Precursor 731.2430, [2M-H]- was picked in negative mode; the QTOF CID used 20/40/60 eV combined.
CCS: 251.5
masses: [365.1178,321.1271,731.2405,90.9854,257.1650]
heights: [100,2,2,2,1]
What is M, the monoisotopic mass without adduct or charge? 366.1249
Which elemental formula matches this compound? C17H22N2O5S
Annotate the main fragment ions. 365.1178 C17H21N2O5S-
Please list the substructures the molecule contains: carboxylic acid, amide, aniline nitrogen, sulfonamide, benzene ring
Candidate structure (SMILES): O=C(NC1(C(=O)O)CCCCC1)c1cccc(N2CCCS2(=O)=O)c1
